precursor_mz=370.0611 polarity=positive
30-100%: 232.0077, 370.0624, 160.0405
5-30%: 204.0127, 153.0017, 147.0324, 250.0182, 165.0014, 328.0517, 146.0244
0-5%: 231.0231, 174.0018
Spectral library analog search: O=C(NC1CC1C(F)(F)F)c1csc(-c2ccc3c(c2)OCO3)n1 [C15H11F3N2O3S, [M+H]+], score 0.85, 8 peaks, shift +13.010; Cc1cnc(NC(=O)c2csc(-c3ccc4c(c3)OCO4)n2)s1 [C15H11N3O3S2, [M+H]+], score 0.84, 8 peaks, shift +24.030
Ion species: [M+H]+
Which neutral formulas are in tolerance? C9H17F2NO10S (-0.8 ppm), C16H11N5O4S (+1.8 ppm), C19H8ClN7 (+2.3 ppm); 149 CHNOPSFCl formulas within 10 ppm
Neutral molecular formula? C16H11N5O4S
Note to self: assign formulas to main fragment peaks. 328.0517 C14H10N5O3S+, 204.0127 C10H6NO2S+, 174.0018 C9H4NOS+
Substructures: benzene ring; thiazole
Give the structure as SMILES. Cc1nc(Cc2noc(-c3csc(-c4ccc5c(c4)OCO5)n3)n2)no1
Which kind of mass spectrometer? Bruker timsTOF Pro 2
CE: 20/40/60 eV combined
Collision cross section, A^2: 186.4
